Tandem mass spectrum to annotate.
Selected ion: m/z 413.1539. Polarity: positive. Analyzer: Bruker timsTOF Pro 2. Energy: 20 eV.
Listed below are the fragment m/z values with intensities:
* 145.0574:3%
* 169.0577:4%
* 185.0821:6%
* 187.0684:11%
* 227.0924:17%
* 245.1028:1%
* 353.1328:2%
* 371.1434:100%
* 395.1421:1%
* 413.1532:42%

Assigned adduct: [M+H]+. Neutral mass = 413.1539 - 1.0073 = 412.1466 Da.
formula_candidates=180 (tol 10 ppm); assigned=C20H18F2N6O2; error=+1.7 ppm; rdbe=14
Main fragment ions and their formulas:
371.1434 C18H17F2N6O+, loss of ketene (C2H2O)
227.0924 C12H11N4O+, loss of C8H8F2N2O
187.0684 C8H9F2N2O+, loss of C12H10N4O
185.0821 C10H9N4+, loss of C10H10F2N2O2
169.0577 C8H7F2N2+, loss of C12H12N4O2
Matched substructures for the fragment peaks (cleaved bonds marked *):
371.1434 *Nc1cc(F)c(F)cc1NC(=O)CCc1c(C)nc2c(C#N)cnn2c1C
227.0924 *C(=O)CCc1c(C)nc2c(C#N)cnn2c1C
187.0684 *Nc1cc(F)c(F)cc1NC(C)=O
185.0821 *Cc1c(C)nc2c(C#N)cnn2c1C
We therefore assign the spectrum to CC(=O)Nc1cc(F)c(F)cc1NC(=O)CCc1c(C)nc2c(C#N)cnn2c1C, a compound of formula C20H18F2N6O2.
